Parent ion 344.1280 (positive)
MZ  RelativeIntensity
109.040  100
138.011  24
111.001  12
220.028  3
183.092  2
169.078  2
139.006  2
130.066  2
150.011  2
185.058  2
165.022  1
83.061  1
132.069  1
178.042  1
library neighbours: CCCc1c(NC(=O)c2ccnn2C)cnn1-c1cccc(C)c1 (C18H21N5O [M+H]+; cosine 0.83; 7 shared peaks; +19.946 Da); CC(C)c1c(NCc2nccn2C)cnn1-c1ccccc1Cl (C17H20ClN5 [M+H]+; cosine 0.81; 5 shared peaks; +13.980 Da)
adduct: [M+H]+
formula: C17H18ClN5O
fragments: 111.001 C6H4Cl+, 109.040 C5H5N2O+
smiles: CC(C)c1c(NC(=O)c2ccnn2C)cnn1-c1ccccc1Cl
name: N-[1-(2-chlorophenyl)-5-(propan-2-yl)-1H-pyrazol-4-yl]-1-methyl-1H-pyrazole-5-carboxamide
instrument: Bruker timsTOF Pro 2
collision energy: 60 eV
ccs: 182.6
